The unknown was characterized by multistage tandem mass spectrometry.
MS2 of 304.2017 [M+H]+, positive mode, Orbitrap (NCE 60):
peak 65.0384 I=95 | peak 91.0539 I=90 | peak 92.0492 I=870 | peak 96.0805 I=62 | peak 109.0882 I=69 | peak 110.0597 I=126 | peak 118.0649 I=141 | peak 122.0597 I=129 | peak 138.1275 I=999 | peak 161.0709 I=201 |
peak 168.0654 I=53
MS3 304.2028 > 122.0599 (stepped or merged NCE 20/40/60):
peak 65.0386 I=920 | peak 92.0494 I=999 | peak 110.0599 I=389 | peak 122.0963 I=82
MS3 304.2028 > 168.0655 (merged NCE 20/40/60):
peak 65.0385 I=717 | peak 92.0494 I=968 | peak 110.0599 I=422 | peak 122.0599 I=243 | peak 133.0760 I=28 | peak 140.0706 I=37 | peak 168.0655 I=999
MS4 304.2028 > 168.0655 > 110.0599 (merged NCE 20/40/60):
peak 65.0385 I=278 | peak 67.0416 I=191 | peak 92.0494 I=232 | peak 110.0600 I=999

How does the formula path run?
C17H26N3O2+ -(C10H18N2O)-> C7H8NO+
{"formula": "C17H25N3O2", "smiles": "n1cc(C)cc(OC)c1C(=O)NCC1CCN(C2CC2)CC1", "name": "N-[(1-cyclopropylpiperidin-4-yl)methyl]-3-methoxy-5-methylpyridine-2-carboxamide"}
